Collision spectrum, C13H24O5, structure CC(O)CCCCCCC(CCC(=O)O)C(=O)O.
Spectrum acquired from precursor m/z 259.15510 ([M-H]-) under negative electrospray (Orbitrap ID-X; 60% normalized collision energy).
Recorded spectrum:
41.00295 38 = C2HO-; 43.01854 9 = C2H3O-; 57.03413 13 = C3H5O-; 59.01349 12 = C2H3O2-; 69.03432 5 = C4H5O-; 71.01350 23 = C3H3O2-; 71.04987 100 = C4H7O-; 97.06569 10 = C6H9O-; 215.16457 14 = C12H23O3-
